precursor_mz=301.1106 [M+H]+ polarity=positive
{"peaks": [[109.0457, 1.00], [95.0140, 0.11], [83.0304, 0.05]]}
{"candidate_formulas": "C12H22F2O2S2 (+1.3 ppm), C7H15ClF2N8O (+2.6 ppm), C15H13FN4O2 (+3.6 ppm), C10H19F2N2O4P (-5.8 ppm), C10H20O10 (-7.7 ppm); 44 CHNOPSFCl formulas within 10 ppm", "formula": "C15H13FN4O2", "diagnostic_ions": "109.0457 = fluorobenzyl", "name": "N-{1-[(2-fluorophenyl)methyl]-5-methyl-1H-1,2,3-triazol-4-yl}furan-3-carboxamide", "smiles": "Cc1c(NC(=O)c2ccoc2)nnn1Cc1ccccc1F", "instrument": "Bruker timsTOF Pro 2", "collision_energy": "40 eV", "ccs": "167.6"}
